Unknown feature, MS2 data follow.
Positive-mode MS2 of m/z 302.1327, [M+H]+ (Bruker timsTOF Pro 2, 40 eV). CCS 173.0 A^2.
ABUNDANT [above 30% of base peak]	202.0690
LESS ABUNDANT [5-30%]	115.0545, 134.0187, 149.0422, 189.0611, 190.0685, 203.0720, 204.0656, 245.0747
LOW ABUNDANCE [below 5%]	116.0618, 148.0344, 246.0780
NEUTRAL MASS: 301.1249
PRECURSOR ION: C16H20N3OS+
FORMULA: C16H19N3OS
RDBE: 9
GROUPS: urea, benzene ring, thiazole
SMILES: Cc1sc(CCNC(=O)NC2CC2)nc1-c1ccccc1
